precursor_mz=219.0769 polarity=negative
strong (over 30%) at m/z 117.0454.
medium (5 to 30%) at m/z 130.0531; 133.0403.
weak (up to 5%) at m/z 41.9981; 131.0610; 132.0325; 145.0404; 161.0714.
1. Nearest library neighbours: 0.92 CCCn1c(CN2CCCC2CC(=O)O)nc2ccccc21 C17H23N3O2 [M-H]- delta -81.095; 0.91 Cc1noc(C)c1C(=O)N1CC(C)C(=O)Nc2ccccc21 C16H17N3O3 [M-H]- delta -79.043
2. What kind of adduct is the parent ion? [M-H]-
3. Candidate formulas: C6H13ClN6O (+1.1 ppm), C9H14F2N2S (-1.8 ppm), C11H12N2O3 (-2.8 ppm), C6H12F4N2O2 (+3.1 ppm)
4. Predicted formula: C11H12N2O3
5. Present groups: carboxylic acid, benzene ring, imidazole
6. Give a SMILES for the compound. CCn1c(=O)n(CC(=O)O)c2ccccc21
7. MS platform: Orbitrap ID-X
8. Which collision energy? NCE 60
